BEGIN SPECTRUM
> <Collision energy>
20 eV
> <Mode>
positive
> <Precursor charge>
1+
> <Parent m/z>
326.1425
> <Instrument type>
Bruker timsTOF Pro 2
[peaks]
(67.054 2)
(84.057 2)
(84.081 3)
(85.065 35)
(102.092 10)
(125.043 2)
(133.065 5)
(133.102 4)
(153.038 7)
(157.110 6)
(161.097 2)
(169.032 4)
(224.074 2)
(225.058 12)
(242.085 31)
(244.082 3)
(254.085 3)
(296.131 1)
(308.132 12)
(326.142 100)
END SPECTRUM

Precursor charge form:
[M+H]+
Neutral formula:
C16H23NO4S
Structure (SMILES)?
Cc1ccc(S(=O)(=O)C(C)C(=O)NCC2CCCO2)c(C)c1
